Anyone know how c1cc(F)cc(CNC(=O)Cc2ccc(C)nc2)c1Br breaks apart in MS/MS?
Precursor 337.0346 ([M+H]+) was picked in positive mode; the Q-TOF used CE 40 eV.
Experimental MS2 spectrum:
79.054 / 3%; 92.050 / 4%; 106.066 / 17%; 107.073 / 80%; 134.061 / 100%; 149.071 / 3%; 186.956 / 5%; 337.036 / 19%
